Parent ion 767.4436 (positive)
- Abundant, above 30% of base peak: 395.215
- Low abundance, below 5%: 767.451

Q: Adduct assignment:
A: [2M+Na]+
Q: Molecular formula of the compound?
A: C19H28N6O2
Q: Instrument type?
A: Bruker timsTOF Pro 2
Q: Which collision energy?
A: 20 eV
Q: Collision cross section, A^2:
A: 283.0
